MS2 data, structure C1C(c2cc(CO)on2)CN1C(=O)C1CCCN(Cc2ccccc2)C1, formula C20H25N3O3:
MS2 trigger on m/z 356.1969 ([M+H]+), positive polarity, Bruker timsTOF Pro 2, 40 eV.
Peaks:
356.1978 (105, C20H26N3O3+), 245.1290 (21, C14H17N2O2+), 202.1235 (575, C13H16NO+), 200.1083 (27, C13H14NO+), 174.1286 (660, C12H16N+), 155.0823 (68, C7H11N2O2+), 134.0970 (93, C9H12N+), 110.0609 (91, C6H8NO+), 91.0549 (999, C7H7+)
Collision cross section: 190.6
